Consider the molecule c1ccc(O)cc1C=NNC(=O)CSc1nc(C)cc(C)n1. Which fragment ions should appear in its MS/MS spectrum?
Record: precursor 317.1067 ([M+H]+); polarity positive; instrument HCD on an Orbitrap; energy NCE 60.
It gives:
30-100%: 94.0648 [C6H8N+] 153.0477 [C7H9N2S+]
5-30%: 95.0726
0-5%: 136.0212 [C7H6NS+] 137.0706 [C7H9N2O+] 141.0478 [C6H9N2S+] 181.0429 [C8H9N2OS+]
